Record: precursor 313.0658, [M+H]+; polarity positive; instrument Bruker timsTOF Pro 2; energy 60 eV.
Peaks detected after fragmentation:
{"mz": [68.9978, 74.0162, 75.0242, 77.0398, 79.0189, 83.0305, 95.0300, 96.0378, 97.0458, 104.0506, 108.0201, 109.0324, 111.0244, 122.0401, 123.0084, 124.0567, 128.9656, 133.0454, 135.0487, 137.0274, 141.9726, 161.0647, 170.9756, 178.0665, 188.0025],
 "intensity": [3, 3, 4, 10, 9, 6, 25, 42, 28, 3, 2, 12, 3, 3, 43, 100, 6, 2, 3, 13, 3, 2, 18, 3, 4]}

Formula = C13H13FN2O4S
Smiles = Cc1oc(C(=O)N(C)c2ccc(F)cc2)cc1S(N)(=O)=O
Name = N-(4-fluorophenyl)-N,5-dimethyl-4-sulfamoylfuran-2-carboxamide
